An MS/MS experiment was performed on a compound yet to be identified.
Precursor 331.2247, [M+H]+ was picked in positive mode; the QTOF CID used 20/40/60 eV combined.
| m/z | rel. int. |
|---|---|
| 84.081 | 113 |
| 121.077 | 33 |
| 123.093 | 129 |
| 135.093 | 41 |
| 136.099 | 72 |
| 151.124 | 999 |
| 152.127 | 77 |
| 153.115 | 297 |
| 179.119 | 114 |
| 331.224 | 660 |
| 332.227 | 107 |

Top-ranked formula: C17H26N6O. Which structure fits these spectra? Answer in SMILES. CCc1nn(C)c(CC)c1CC(=O)N1CCCCC1c1nc[nH]n1.
